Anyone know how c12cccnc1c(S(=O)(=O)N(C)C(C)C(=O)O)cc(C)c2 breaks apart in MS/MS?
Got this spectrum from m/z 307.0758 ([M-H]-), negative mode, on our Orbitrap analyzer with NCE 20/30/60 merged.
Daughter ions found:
m/z 63.962; height 66; label O2S- / m/z 64.970; height 36; label HO2S- / m/z 142.066; height 638; label C10H8N- / m/z 158.061; height 410 / m/z 171.092; height 40 / m/z 206.027; height 999; label C10H8NO2S- / m/z 235.054; height 91; label C11H11N2O2S- / m/z 307.075; height 267; label C14H15N2O4S-
